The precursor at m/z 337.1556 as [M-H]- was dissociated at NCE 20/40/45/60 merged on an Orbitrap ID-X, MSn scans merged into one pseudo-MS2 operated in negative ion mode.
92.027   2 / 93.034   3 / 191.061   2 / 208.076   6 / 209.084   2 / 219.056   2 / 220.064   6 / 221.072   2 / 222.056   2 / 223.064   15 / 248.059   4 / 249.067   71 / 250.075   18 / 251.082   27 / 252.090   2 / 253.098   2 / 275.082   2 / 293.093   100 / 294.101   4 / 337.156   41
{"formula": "C20H22N2O3", "fragments": "293.093 C17H13N2O3-, 251.082 C15H11N2O2-, 250.075 C15H10N2O2-, 249.067 C15H9N2O2-, 248.059 C15H8N2O2-, 223.064 C14H9NO2-, 220.064 C14H8N2O-, 208.076 C14H10NO-", "groups": "amide; benzene ring", "smiles": "CC(=O)N1CCc2ccc(NC(=O)c3ccc(OC(C)C)cc3)cc21"}
